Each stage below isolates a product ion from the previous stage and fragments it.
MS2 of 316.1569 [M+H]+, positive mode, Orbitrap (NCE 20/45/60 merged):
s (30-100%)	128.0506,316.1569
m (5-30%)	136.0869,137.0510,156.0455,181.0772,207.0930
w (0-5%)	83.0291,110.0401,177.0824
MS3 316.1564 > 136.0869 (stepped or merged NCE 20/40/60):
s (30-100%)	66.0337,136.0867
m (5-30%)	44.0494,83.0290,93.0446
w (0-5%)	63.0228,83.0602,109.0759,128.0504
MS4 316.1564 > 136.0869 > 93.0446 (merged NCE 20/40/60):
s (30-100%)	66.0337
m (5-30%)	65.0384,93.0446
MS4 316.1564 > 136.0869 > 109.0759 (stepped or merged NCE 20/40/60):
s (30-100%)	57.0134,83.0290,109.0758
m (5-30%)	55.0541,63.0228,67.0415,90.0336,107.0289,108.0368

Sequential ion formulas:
C16H19FN5O+ -(C9H9FN2O)-> C7H10N3+ -(C2H5N)-> C5H5N2+
C16H19FN5O+ -(C9H9FN2O)-> C7H10N3+ -(CHN)-> C6H9N2+
Q: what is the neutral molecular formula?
C16H18FN5O
Compound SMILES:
Cc1cncnc1N1CCN(C(=O)c2ncc(C)cc2F)CC1
